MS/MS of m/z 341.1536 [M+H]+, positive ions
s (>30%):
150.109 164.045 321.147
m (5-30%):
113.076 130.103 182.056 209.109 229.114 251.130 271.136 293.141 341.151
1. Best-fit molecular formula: C14H18F2N6O2
2. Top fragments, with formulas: 321.147 C14H18FN6O2+, 150.109 C7H14F2N+, 130.103 C7H13FN+, 113.076 C7H10F+
3. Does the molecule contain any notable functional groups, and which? amide
4. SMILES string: Cc1nc(Cn2cc(C(=O)NCC3CCC(F)(F)CC3)nn2)no1
5. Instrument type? Orbitrap ID-X
6. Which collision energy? 15% (normalized)
